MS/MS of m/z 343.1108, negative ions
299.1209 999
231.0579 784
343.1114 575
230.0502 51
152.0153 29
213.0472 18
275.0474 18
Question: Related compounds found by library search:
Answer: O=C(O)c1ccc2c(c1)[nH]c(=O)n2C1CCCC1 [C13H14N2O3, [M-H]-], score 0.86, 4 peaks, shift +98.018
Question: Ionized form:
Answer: [M-H]-
Question: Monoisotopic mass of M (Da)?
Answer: 344.1172
Question: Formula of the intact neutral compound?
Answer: C18H17FN2O4
Question: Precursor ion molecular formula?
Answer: C18H16FN2O4-
Question: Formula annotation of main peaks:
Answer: 299.1209 C17H16FN2O2-; 231.0579 C12H8FN2O2-; 230.0502 C12H7FN2O2-
Question: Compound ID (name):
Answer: 5-{[2-(cyclopentyloxy)-4-fluorophenyl]carbamoyl}pyridine-3-carboxylic acid
Question: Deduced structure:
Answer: O=C(O)c1cncc(C(=O)Nc2ccc(F)cc2OC2CCCC2)c1
Question: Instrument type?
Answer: Bruker timsTOF Pro 2
Question: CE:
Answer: 20 eV
Question: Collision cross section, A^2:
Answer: 181.4
